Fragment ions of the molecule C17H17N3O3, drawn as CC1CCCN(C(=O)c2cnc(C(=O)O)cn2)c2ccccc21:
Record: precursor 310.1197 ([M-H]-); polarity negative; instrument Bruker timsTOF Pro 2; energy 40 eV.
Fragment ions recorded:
dominant (30-100%)	106.017 / 158.097 / 211.124 / 266.131
intermediate (5-30%)	65.015 / 77.015 / 143.074 / 146.061
Ion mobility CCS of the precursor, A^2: 181.6
